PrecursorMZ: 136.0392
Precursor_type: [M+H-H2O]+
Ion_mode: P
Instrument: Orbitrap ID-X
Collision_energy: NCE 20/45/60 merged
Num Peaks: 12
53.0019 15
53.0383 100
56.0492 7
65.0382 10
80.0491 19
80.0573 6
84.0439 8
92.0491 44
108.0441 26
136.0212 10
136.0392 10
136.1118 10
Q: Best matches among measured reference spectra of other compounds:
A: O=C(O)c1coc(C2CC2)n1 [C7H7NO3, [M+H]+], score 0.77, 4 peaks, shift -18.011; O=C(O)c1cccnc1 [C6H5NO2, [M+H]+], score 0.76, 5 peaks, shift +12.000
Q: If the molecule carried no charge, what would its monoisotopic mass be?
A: 153.0426
Q: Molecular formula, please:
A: C7H7NO3
Q: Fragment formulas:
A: 108.0441 C6H6NO+, 92.0491 C6H6N+, 80.0491 C5H6N+
Q: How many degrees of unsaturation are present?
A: 5
Q: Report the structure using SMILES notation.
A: Cc1c[nH]cc(C(=O)O)c1=O
